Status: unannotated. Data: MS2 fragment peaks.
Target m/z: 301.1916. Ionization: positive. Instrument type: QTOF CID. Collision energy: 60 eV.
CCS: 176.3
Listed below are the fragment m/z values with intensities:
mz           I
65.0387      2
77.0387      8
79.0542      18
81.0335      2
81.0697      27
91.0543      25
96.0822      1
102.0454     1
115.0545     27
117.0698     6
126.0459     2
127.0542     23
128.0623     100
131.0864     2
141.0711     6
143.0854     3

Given [M+H]+, one obtains M = 301.1916 - 1.0073 = 300.1843 Da.
Formula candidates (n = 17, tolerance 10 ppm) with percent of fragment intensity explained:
C11H24N8S -0.5 ppm, 36%
C18H24N2O2 +1.8 ppm, 100%
C11H21FN8O +7.0 ppm, 79%
Most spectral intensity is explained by C18H24N2O2; it sits at +1.8 ppm with RDBE 8.
Product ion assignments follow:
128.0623 C10H8+, loss of C8H17N2O2
127.0542 C10H7+, loss of C8H18N2O2
115.0545 C9H7+, loss of C9H18N2O2
91.0543 C7H7+, loss of C11H18N2O2; benzyl/tropylium
81.0697 C6H9+, loss of C12H16N2O2
Fragment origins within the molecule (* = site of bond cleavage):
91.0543 *C(*)c1ccccc1
81.0697 *C1CC=CCC1
The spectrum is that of 1-(cyclohex-3-en-1-yl)-3-{[(2S,3R)-2-phenyloxolan-3-yl]methyl}urea, C18H24N2O2, SMILES O=C(NCC1CCOC1c1ccccc1)NC1CC=CCC1.
